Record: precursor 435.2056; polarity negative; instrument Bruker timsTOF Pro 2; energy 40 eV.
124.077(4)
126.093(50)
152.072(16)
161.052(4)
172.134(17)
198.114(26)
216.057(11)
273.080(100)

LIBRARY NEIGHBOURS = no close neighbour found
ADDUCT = [M+HCOO]-
NEUTRAL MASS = 390.2067
FORMULA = C20H27FN4O3
SMILES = CCOC1CC(O)(CNC(=O)NCc2ccc(-n3ccnc3)c(F)c2)C1(C)C
NAME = 3-[(3-ethoxy-1-hydroxy-2,2-dimethylcyclobutyl)methyl]-1-{[3-fluoro-4-(1H-imidazol-1-yl)phenyl]methyl}urea
